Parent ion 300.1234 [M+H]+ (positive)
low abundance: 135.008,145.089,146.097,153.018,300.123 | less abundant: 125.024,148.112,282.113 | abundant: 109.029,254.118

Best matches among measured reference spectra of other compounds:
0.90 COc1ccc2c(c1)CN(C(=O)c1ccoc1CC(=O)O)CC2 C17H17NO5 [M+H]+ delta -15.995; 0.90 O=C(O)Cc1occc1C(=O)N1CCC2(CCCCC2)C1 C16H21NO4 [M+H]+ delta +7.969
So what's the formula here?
C17H17NO4
Proposed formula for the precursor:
C17H18NO4+
Give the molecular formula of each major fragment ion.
282.113 C17H16NO3+, 254.118 C16H16NO2+, 148.112 C10H14N+, 125.024 C6H5O3+, 109.029 C6H5O2+
Which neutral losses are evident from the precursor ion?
H2O (water) to 282.113, CH2O2 (formic acid (or H2O + CO)) to 254.118
Any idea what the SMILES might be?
O=C(O)Cc1occc1C(=O)N1CCc2ccccc2CC1
Instrument:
Orbitrap ID-X
CE:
NCE 30
